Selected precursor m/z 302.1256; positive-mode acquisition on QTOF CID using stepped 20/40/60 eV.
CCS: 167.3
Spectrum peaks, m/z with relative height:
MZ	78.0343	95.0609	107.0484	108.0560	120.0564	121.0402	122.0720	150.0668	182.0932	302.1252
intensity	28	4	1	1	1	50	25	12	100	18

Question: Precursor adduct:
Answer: [M+H]+
Question: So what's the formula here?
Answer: C14H15N5O3
Question: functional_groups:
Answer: ester; amide; methoxy; pyridine
Question: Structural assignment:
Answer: COC(=O)C1CCc2nnc(C(=O)Nc3ccccn3)n2C1
